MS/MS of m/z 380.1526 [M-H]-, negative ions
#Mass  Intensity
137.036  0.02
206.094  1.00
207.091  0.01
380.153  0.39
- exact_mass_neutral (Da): 381.1601
- Empirical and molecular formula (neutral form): C20H20FN5O2
- What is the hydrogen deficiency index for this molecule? 13
- Propose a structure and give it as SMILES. O=C(NC(c1ccc(F)cc1)c1ncc[nH]1)c1cc(N2CCOCC2)ccn1
- Instrument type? Bruker timsTOF Pro 2
- Collision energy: 20 eV
- CCS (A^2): 203.1
